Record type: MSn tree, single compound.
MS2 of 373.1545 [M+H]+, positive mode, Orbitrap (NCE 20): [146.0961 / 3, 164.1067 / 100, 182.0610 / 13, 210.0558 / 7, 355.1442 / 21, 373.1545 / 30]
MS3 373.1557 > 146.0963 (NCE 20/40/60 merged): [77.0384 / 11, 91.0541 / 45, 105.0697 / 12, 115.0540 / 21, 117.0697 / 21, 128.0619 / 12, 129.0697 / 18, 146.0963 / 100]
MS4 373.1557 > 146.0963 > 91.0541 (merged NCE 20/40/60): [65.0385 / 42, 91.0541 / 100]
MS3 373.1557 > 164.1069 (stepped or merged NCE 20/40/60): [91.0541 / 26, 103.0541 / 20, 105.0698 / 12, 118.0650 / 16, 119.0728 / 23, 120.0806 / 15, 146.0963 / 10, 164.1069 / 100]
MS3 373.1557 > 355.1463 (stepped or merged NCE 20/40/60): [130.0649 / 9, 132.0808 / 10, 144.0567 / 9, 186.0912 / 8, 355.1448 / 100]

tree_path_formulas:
C20H22FN2O4+ -(C10H10FNO4)-> C10H12N+ -(C3H5N)-> C7H7+
C20H22FN2O4+ -(C10H8FNO3)-> C10H14NO+
C20H22FN2O4+ -(H2O)-> C20H20FN2O3+
Neutral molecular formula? C20H21FN2O4. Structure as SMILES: c1(F)ccc(OCC(=O)NCC(=O)N2CCOC(c3ccccc3)C2)cc1.
